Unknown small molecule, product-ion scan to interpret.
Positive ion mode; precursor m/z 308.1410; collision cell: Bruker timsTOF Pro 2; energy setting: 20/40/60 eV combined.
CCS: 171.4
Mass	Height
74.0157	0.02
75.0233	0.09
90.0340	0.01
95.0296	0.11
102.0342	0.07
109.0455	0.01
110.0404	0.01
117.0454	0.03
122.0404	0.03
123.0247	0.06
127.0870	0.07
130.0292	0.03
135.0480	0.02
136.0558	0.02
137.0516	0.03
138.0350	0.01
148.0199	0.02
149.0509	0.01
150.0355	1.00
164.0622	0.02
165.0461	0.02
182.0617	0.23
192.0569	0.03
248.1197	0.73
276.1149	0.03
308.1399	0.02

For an [M+H]+ ion, the uncharged species has mass 308.1410 - 1.0073 = 307.1337 Da.
Q: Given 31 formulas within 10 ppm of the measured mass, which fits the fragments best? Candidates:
C15H18FN3O3 +1.6 ppm, 100%
C18H17N3O2 +5.4 ppm, 39%
C8H15F2N9O2 +6.7 ppm, 55%
C10H21N5O4S +7.5 ppm, 42%
Looks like C15H18FN3O3 is the answer: fragments fit, +1.6 ppm, RDBE 8.
Formulas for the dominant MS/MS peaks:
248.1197 C13H15FN3O+, loss of C2H4O2
182.0617 C9H9FNO2+, loss of C6H10N2O
150.0355 C8H5FNO+, loss of C7H14N2O2
95.0296 C6H4F+, loss of C9H15N3O3
75.0233 C6H3+, loss of C9H16FN3O3
Rough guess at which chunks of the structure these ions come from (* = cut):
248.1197 *c1c(F)cccc1NCc1nnc(C(C)(C)C)o1
182.0617 *CNc1cccc(F)c1C(=O)OC
150.0355 *CNc1cccc(F)c1C(*)=O
95.0296 *c1cccc(F)c1*
With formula C15H18FN3O3, the structure that explains the spectrum is COC(=O)c1c(F)cccc1NCc1nnc(C(C)(C)C)o1.
